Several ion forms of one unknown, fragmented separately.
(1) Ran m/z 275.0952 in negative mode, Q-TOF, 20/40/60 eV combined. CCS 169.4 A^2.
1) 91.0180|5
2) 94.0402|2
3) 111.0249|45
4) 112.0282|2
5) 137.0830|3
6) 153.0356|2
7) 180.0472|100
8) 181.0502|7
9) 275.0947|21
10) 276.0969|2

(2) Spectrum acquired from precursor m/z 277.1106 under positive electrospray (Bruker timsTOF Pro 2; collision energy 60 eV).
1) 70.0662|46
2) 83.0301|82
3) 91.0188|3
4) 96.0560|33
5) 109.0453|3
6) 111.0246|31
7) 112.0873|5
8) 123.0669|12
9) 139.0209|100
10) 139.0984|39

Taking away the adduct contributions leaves 276.1025 from 275.0952 as [M-H]-, 276.1033 from 277.1106 as [M+H]+.
Top-ranked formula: C13H13FN4O2. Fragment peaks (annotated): from the [M-H]- precursor, 180.0472 C9H7FNO2-; 137.0830 C6H9N4-; 111.0249 C6H4FO-; 91.0180 C6H3O-. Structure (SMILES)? CC1c2nncn2CCN1C(=O)c1cccc(F)c1O.
